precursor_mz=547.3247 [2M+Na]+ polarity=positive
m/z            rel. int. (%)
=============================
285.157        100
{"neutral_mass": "262.1681", "formula": "C15H22N2O2", "precursor_ion": "C30H44N4NaO4+", "instrument": "Bruker timsTOF Pro 2", "collision_energy": "stepped 20/40/60 eV", "ccs": "244.4"}
